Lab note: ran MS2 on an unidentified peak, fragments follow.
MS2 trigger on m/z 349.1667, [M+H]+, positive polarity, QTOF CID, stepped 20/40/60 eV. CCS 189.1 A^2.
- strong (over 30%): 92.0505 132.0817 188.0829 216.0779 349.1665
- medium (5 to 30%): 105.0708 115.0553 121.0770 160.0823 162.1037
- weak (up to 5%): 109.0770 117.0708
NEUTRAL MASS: 348.1586
PRECURSOR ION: C20H21N4O2+
FRAGMENTS: 216.0779 C11H10N3O2+, 188.0829 C10H10N3O+, 132.0817 C9H10N+, 121.0770 C7H9N2+, 92.0505 C6H6N+
FORMULA: C20H20N4O2
RDBE: 13
GROUPS: amide, nitrile, benzene ring, pyridine
SMILES: N#CCCN(Cc1ccccn1)C(=O)C(=O)Nc1ccc2c(c1)CCC2
